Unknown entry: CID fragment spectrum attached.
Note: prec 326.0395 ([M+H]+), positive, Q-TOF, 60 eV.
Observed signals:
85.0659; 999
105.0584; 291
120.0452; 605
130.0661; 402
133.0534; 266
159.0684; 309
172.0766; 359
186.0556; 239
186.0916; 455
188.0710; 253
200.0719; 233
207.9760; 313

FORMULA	C14H16BrNO3
NAME	7-bromo-4-(2-methyloxolane-2-carbonyl)-3,4-dihydro-2H-1,4-benzoxazine
SMILES	CC1(C(=O)N2CCOc3cc(Br)ccc32)CCCO1
